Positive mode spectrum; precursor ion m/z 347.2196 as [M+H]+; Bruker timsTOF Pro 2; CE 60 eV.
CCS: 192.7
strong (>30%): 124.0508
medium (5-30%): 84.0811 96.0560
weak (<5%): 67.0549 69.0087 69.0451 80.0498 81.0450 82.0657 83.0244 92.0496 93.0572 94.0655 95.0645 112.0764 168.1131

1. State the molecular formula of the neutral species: C17H26N6O2
2. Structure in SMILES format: O=C(Nc1cc(C)n(C(C)CC)n1)N1CCC(c2nc(C)no2)CC1
